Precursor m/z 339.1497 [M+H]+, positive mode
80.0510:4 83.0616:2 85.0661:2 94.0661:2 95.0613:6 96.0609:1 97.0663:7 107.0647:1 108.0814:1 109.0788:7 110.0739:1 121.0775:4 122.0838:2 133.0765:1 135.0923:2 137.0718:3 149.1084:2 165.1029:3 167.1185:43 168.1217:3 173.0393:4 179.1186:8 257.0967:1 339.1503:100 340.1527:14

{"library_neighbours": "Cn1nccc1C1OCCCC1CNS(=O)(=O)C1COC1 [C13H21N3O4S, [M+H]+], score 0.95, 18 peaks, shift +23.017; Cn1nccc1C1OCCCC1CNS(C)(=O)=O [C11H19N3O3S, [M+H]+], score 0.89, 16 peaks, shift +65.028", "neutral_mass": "338.1413", "formula": "C15H22N4O3S", "fragments": "179.1186 C10H15N2O+; 167.1185 C9H15N2O+; 121.0775 C7H9N2+; 97.0663 C6H9O+; 95.0613 C5H7N2+", "groups": "nitrile, sulfonamide, pyrazole", "smiles": "Cn1nccc1C1OCCCC1CNS(=O)(=O)CC1(C#N)CC1", "instrument": "Bruker timsTOF Pro 2", "collision_energy": "20/40/60 eV combined", "ccs": "172.6"}
